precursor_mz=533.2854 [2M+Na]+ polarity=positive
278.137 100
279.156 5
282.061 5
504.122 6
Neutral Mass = 255.1471
Formula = C13H21NO4
Fragments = 278.137 C13H21NNaO4+
Instrument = Bruker timsTOF Pro 2
Collision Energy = 20 eV
Ccs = 220.3
